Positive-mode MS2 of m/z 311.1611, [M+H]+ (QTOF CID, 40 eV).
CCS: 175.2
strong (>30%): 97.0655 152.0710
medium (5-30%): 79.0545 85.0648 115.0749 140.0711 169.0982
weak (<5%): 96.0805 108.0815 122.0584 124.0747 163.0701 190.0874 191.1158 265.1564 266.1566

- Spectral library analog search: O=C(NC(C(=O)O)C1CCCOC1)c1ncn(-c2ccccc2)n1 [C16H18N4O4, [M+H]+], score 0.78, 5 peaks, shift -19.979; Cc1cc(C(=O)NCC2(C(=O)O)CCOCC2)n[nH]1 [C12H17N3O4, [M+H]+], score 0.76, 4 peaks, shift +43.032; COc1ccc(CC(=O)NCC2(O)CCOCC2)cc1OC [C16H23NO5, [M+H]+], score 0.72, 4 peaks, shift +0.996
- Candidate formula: C15H22N2O5
- Ion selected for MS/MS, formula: C15H23N2O5+
- Neutral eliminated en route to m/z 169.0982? C7H10O3
- Calc. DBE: 6
- Canonical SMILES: O=C(NC(C(=O)O)C1CCCOC1)c1cc(C(C)(C)C)on1
